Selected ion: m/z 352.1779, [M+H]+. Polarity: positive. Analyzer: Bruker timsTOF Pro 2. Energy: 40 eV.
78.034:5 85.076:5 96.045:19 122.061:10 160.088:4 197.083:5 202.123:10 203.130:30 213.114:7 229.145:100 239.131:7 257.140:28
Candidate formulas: C16H22FN5O3 (-0.1 ppm), C19H21N5O2 (+3.1 ppm), C15H27ClFN3O3 (-5.3 ppm), C14H19F2N9 (-7.2 ppm); 38 CHNOPSFCl formulas within 10 ppm. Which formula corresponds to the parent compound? C19H21N5O2. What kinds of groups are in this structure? amide, benzene ring, pyridine. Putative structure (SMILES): CC(Oc1cccnc1)C(=O)Nc1ccccc1-c1nc(C(C)C)n[nH]1.
